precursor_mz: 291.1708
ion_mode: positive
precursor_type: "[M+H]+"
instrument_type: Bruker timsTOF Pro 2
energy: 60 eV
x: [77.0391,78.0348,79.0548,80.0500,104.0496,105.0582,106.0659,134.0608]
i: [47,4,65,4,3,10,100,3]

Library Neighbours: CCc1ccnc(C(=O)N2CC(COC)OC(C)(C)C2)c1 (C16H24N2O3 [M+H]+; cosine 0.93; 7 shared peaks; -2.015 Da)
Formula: C16H22N2O3
Fragments: 134.0608 C8H8NO+, 106.0659 C7H8N+, 105.0582 C7H7N+, 80.0500 C5H6N+, 79.0548 C6H7+, 78.0348 C5H4N+, 77.0391 C6H5+
Smiles: O=C(NC1CC(O)C12CCOCC2)c1cc[nH]c1C1CC1
